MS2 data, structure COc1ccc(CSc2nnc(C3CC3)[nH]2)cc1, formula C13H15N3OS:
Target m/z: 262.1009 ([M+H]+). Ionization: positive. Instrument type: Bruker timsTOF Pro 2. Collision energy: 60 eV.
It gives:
#Mass RelativeIntensity Annotation
65.0387 5 C5H5+
77.0386 58 C6H5+
78.0466 92 C6H6+
91.0545 50 C7H7+
106.0407 15 C5H4N3+
107.0491 3 C7H7O+
121.0650 100 C8H9O+
